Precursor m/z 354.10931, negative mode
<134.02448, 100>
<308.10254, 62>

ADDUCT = [M+HCOO]-
FORMULA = C17H15N3O3
SMILES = O=C(CCn1c(=O)oc2ccccc21)NN=Cc1ccccc1
INSTRUMENT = Orbitrap ID-X
COLLISION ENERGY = NCE 15/20/60 merged
